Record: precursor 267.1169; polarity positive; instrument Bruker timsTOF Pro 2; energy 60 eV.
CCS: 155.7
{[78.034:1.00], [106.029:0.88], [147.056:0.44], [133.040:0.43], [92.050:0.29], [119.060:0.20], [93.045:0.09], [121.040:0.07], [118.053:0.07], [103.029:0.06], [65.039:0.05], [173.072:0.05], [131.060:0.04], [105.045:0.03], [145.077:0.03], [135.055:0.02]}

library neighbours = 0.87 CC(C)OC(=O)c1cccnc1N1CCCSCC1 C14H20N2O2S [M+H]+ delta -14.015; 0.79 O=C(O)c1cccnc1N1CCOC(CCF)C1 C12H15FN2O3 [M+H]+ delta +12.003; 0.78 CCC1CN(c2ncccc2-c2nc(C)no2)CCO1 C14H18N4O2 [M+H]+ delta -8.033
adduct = [M+H]+
formula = C13H18N2O2S
groups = ester, methoxy, thioether, pyridine
smiles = c1ccnc(N2CCSC(CC)C2)c1C(=O)OC
name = methyl 2-(2-ethylthiomorpholin-4-yl)pyridine-3-carboxylate
